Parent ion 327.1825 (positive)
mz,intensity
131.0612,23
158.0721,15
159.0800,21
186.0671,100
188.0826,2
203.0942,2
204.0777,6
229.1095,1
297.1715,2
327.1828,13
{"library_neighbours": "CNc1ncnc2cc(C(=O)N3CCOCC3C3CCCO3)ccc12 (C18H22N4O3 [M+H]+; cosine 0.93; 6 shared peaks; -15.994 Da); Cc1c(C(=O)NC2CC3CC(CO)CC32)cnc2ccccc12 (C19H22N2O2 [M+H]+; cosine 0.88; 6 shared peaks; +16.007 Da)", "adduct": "[M+H]+", "neutral_mass": "326.1743", "formula": "C18H22N4O2", "precursor_ion": "C18H23N4O2+", "groups": "amide, benzene ring, pyrrolidine, pyrimidine", "smiles": "C1CC(C2CCCO2)N(C(=O)c2ccc3c(NC)ncnc3c2)C1", "instrument": "Bruker timsTOF Pro 2", "collision_energy": "40 eV", "ccs": "184.6"}
